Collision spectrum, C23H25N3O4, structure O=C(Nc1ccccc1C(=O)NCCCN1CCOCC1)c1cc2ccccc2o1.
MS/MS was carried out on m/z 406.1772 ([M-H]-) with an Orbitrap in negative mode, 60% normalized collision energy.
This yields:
|M/Z|Abundance|
|---:|---:|
|161.0348|100|
|117.0339|96|
|288.1343|41|
|41.9980|10|
|118.0291|9|
